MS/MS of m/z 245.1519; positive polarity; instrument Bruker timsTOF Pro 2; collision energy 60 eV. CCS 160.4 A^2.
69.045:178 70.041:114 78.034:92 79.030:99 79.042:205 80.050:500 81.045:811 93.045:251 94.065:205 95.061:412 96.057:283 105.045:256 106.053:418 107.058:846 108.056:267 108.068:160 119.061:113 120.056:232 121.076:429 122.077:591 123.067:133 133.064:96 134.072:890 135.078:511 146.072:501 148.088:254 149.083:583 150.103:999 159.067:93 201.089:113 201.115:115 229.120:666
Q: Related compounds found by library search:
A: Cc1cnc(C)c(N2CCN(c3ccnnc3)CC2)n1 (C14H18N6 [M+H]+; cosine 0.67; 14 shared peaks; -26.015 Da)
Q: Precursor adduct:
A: [M+H]+
Q: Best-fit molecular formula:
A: C12H16N6
Q: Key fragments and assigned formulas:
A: 229.120 C11H13N6+; 150.103 C8H12N3+; 135.078 C7H9N3+; 134.072 C7H8N3+; 81.045 C4H5N2+
Q: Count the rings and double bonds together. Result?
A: 8
Q: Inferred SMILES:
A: CC(C)c1nccc(N2CCn3ncnc3C2)n1
Q: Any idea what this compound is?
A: 2-(propan-2-yl)-4-{5H,6H,7H,8H-[1,2,4]triazolo[1,5-a]pyrazin-7-yl}pyrimidine
